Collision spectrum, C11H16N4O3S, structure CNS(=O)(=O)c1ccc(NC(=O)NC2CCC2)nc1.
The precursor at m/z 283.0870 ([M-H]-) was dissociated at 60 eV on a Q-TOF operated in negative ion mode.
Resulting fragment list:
**S, 30-100%** 92.0375	93.0455	108.0327	120.0569
**M, 5-30%** 91.0297	92.9887	93.9969	155.9995
**W, 0-5%** 70.9847	107.0489	186.0330
